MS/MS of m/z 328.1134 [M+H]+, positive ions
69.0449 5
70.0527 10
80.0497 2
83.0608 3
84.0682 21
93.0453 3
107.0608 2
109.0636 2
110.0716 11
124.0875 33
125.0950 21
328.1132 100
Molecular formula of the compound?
C14H18FN3O3S
Which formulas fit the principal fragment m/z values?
110.0716 C5H8N3+
Molecular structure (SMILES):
n1c(CC)c(NS(=O)(=O)c2ccc(OC)c(F)c2C)cn1C
Annotated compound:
N-(3-ethyl-1-methyl-1H-pyrazol-4-yl)-3-fluoro-4-methoxy-2-methylbenzene-1-sulfonamide
Instrument:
Bruker timsTOF Pro 2
Collision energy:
20/40/60 eV combined
CCS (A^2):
176.8
